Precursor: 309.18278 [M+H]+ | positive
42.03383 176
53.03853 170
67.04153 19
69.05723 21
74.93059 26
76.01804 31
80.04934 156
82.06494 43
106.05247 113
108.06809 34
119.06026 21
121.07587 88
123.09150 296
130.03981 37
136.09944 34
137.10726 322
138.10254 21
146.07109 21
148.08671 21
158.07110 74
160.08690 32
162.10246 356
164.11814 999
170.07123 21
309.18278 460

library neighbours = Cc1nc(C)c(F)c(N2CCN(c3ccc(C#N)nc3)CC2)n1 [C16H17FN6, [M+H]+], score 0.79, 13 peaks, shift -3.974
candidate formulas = C14H29O5P (+0.8 ppm), C19H23F3 (+1.0 ppm), C17H20N6 (+1.8 ppm), C9H21F5N6 (+2.3 ppm), C16H25ClN4 (-4.1 ppm); 13 CHNOPSFCl formulas within 5 ppm
formula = C17H20N6
fragments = 164.11814 C9H14N3+, 162.10246 C9H12N3+, 123.09150 C7H11N2+, 53.03853 C4H5+, 42.03383 C2H4N+
rdbe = 11
smiles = Cc1nc(C)c(C)c(N2CCN(c3cnccc3C#N)CC2)n1
instrument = Orbitrap ID-X, MSn scans merged into one pseudo-MS2
collision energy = merged NCE 20/40/60
